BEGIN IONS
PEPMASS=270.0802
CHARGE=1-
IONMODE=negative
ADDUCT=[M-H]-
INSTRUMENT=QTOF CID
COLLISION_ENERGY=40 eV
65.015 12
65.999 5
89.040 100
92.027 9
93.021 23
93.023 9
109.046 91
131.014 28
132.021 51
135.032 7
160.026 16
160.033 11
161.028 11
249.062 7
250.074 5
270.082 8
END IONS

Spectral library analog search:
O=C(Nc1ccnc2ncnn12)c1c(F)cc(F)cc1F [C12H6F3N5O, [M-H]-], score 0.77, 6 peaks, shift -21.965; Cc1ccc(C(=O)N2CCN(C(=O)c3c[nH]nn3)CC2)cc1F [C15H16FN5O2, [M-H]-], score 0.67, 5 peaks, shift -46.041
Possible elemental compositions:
C12H17NO4S (-1.3 ppm), C13H10FN5O (+2.0 ppm), C14H19Cl2N (-7.3 ppm); 23 CHNOPSFCl formulas within 10 ppm
Give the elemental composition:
C13H10FN5O
Determine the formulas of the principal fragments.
160.026 C6H2N5O-; 109.046 C7H6F-; 89.040 C7H5-
Structure, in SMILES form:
Cc1ccc(C(=O)Nc2ccnc3ncnn23)c(F)c1
Name:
2-fluoro-4-methyl-N-{[1,2,4]triazolo[1,5-a]pyrimidin-7-yl}benzamide
